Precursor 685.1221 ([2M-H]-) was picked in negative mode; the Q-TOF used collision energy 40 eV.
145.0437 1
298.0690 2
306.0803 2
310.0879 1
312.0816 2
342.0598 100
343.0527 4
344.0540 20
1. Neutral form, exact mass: 343.0645
2. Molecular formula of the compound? C15H18ClNO4S
3. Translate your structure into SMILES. Cc1cccc(Cl)c1S(=O)(=O)N1CCC2(CC1)CC2C(=O)O
4. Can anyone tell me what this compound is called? 6-(2-chloro-6-methylbenzenesulfonyl)-6-azaspiro[2.5]octane-1-carboxylic acid
